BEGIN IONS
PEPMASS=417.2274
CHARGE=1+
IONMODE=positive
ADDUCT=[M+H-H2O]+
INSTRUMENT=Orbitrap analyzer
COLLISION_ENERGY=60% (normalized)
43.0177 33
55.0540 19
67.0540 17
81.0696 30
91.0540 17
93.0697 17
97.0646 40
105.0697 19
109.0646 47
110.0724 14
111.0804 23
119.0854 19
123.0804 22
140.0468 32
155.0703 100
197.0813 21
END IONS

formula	C24H34O7
fragments	155.0703 C8H11O3+; 140.0468 C7H8O3+; 123.0804 C8H11O+; 111.0804 C7H11O+; 109.0646 C7H9O+; 97.0646 C6H9O+; 81.0696 C6H9+; 43.0177 C2H3O+
class	Lipids and lipid-like molecules > Fatty Acyls > Fatty alcohols
np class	Polyketides > Linear polyketides
name	Verrucosidinol
smiles	COc1c(C)c(C(C)(O)C(O)C(C)=CC(C)=CC2(C)OC(C)C3(C)OC23)oc(=O)c1C
reported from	Penicillium aurantiogriseum
